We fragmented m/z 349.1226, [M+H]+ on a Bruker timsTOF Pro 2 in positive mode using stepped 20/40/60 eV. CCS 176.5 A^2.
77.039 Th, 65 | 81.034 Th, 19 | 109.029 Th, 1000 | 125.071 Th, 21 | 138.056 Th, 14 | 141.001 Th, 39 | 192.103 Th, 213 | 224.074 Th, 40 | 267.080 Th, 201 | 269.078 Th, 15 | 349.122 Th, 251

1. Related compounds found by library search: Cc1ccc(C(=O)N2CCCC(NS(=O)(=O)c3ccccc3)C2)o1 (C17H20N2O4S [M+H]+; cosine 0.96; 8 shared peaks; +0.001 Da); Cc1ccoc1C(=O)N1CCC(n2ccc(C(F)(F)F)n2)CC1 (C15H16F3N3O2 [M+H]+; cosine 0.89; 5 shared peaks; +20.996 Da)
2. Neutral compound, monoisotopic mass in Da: 348.1144
3. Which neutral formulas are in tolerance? C14H21FN2O5S (-0.6 ppm), C14H27ClF2OS2 (-1.9 ppm), C17H20N2O4S (+2.7 ppm), C11H21N6O3PS (+5.7 ppm); 95 CHNOPSFCl formulas within 10 ppm
4. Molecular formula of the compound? C17H20N2O4S
5. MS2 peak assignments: 267.080 C12H15N2O3S+, 224.074 C11H14NO2S+, 192.103 C11H14NO2+, 141.001 C6H5O2S+, 109.029 C6H5O2+, 77.039 C6H5+
6. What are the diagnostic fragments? 77.039 = phenyl
7. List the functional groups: amide, sulfonamide, benzene ring, piperidine, furan
8. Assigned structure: Cc1ccoc1C(=O)N1CCCC(NS(=O)(=O)c2ccccc2)C1
